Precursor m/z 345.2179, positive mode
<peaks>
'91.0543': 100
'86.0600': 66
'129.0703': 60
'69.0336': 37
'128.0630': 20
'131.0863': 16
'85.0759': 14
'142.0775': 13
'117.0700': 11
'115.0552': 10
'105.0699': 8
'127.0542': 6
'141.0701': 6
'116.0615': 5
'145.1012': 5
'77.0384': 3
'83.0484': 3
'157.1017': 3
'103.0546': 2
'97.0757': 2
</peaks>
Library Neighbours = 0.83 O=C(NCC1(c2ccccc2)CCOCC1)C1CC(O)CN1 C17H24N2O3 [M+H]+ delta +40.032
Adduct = [M+H]+
Neutral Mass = 344.2100
Formula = C20H28N2O3
Fragments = 142.0775 C11H10+, 131.0863 C10H11+, 129.0703 C10H9+, 128.0630 C10H8+, 91.0543 C7H7+, 86.0600 C4H8NO+, 85.0759 C4H9N2+, 69.0336 C4H5O+
Rdbe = 8
Smiles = O=C(CCCNC(=O)C1CC1)NCC1(c2ccccc2)CCOCC1
Instrument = Bruker timsTOF Pro 2
Collision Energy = 60 eV
Ccs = 188.9
